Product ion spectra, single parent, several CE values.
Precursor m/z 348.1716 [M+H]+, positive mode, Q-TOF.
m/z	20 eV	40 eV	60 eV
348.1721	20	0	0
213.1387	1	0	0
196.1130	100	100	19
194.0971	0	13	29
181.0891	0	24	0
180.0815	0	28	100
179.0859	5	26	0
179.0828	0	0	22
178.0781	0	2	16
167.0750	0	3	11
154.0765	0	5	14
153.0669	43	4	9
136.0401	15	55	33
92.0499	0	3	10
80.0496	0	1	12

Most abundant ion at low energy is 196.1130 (C14H14N+); at high energy it is 180.0815 (C13H10N+).
Assign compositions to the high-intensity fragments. 196.1130 C14H14N+; 194.0971 C14H12N+; 181.0891 C13H11N+; 180.0815 C13H10N+; 179.0859 C14H11+; 179.0828 C9H11N2O2+; 178.0781 C14H10+; 153.0669 C7H9N2O2+. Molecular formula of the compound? C21H21N3O2. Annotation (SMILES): c1ncccc1C(Cc1ccc(C)cc1)NC(=O)c1c[nH]c(C)cc1=O.
